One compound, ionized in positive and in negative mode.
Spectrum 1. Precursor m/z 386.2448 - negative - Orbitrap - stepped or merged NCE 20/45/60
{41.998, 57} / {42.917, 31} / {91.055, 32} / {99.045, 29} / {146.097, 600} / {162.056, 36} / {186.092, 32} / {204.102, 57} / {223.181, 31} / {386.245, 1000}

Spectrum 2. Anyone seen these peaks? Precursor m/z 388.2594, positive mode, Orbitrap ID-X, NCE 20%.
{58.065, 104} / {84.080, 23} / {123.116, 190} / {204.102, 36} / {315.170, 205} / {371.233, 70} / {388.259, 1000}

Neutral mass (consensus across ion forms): 387.2521 from 386.2448 as [M-H]-, 387.2521 from 388.2594 as [M+H]+
Q: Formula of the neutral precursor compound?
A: C22H33N3O3
Q: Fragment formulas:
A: from the [M-H]- precursor, 204.102 C12H14NO2-; 186.092 C12H12NO-; 162.056 C9H8NO2-; 146.097 C10H12N-; 41.998 CNO-
Q: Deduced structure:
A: CC1OCC(=O)N(Cc2ccccc2)C1C(=O)NC1CC(C)(C)NC(C)(C)C1
